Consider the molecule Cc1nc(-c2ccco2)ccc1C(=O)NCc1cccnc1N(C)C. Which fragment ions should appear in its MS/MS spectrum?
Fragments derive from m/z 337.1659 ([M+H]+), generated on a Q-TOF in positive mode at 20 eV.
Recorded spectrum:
m/z	Relative	annotation
123.092	72	C7H11N2+
135.092	100	C8H11N2+
186.056	31	C11H8NO2+
215.081	7	C12H11N2O2+
337.166	51	C19H21N4O2+
Collision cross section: 184.9
